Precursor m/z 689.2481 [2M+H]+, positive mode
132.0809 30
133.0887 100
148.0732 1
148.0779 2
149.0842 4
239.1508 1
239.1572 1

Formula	C18H20N2O3S
Precursor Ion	C36H41N4O6S2+
Smiles	CC(=O)Nc1cc(S(=O)(=O)Nc2ccc3c(c2)CCC3)ccc1C
Instrument	Bruker timsTOF Pro 2
Collision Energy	60 eV
Ccs	251.6
